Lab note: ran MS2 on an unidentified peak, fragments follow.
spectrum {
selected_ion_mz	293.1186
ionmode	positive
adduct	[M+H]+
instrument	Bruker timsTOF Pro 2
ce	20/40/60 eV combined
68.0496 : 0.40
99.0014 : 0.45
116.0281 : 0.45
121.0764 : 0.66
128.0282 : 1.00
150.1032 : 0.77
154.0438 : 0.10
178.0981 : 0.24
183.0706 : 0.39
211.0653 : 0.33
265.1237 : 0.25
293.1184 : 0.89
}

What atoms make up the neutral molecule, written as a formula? C12H16N6OS. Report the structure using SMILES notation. Cc1cnn(C2CN(CC(=O)Nc3nnc(C)s3)C2)c1.
